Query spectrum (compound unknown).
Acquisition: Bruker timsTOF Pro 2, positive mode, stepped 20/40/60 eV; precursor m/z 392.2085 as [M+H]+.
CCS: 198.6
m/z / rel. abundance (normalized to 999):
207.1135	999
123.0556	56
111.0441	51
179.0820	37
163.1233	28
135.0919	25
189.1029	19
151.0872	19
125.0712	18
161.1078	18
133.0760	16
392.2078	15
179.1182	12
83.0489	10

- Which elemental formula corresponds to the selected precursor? C22H26N5O2+
- What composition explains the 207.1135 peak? C11H15N2O2+
- Molecular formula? C22H25N5O2
- Please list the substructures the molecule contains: amide, benzene ring, imidazole, pyrimidine
- Top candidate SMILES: CCn1ccnc1C1OCCCC1C(=O)Nc1cc(C)nc(-c2ccccc2)n1
